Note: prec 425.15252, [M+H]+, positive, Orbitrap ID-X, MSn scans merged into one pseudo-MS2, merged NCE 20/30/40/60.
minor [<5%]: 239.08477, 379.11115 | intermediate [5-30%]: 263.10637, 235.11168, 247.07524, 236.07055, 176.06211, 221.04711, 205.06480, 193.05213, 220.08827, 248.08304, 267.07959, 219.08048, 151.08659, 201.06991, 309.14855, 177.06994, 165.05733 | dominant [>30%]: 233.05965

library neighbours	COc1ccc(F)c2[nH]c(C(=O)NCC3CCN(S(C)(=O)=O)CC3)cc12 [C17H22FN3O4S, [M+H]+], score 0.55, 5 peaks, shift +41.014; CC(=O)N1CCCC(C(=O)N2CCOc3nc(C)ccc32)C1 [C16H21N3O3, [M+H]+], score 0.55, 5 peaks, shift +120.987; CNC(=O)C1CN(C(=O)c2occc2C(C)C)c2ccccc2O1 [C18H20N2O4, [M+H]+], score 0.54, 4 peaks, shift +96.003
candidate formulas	C15H28N4O6S2 (+0.5 ppm), C23H24N2O4S (-1.0 ppm), C16H18F6N6O (+1.4 ppm); 109 CHNOPSFCl formulas within 5 ppm
formula	C23H24N2O4S
fragments	263.10637 C18H15O2+; 247.07524 C17H11O2+; 235.11168 C17H15O+
smiles	CCCC1=C(C(=O)OCC)C(c2c(OC)ccc3ccccc23)N2C(=O)CSC2=N1
name	ETHYL 5-(2-METHOXYNAPHTHALEN-1-YL)-3-OXO-7-PROPYL-2H,3H,5H-[1,3]THIAZOLO[3,2-A]PYRIMIDINE-6-CARBOXYLATE
